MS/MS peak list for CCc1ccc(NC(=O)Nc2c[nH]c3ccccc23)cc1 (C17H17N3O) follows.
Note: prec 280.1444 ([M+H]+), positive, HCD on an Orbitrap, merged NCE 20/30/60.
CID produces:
{"data": {"133.0759": 100, "106.0650": 60, "122.0963": 21, "280.1454": 5, "79.0541": 4, "94.0650": 3, "132.0681": 2}}
